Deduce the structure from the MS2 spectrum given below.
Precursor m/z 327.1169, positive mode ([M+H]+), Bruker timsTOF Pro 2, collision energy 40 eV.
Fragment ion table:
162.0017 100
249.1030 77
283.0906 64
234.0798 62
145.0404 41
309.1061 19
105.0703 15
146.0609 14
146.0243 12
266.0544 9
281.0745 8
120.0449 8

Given [M+H]+, one obtains M = 327.1169 - 1.0073 = 326.1096 Da.
65 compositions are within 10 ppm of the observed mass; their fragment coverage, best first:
C18H18N2O2S +2.2 ppm, 98%
C13H19ClN6S +4.8 ppm, 94%
C15H19FN2O3S -1.3 ppm, 85%
Checked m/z 309.1061 again - fits C18H17N2OS+ under C18H18N2O2S, nothing fits under C13H19ClN6S.
C18H18N2O2S (+2.2 ppm, RDBE 11) gives the best fit to the product ions.
Interpreting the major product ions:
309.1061 C18H17N2OS+, loss of water (H2O)
283.0906 C16H15N2OS+, loss of C2H4O
281.0745 C16H13N2OS+, loss of C2H6O
249.1030 C16H13N2O+, loss of C2H6OS
234.0798 C15H10N2O+, loss of C3H9OS
162.0017 C8H4NOS+, loss of C10H15NO
145.0404 C8H5N2O+, loss of C10H14OS
105.0703 C8H9+, loss of C10H10N2O2S
In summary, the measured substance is Cc1cccc(-n2c(SCCO)nc3ccccc3c2=O)c1C, of composition C18H18N2O2S.
